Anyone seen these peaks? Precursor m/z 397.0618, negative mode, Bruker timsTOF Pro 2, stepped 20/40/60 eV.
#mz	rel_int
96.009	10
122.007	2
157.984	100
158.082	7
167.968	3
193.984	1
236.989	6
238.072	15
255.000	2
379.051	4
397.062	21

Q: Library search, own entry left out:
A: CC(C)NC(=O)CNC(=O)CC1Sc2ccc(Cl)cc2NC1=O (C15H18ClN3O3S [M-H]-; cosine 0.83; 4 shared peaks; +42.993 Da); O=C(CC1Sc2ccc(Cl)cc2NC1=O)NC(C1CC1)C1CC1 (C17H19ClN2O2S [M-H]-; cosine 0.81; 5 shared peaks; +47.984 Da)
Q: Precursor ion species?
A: [M-H]-
Q: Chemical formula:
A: C17H19ClN2O5S
Q: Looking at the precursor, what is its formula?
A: C17H18ClN2O5S-
Q: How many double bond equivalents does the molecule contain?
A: 9
Q: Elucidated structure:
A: O=C(CC1Sc2ccc(Cl)cc2NC1=O)NCC1(C(=O)O)CCOCC1
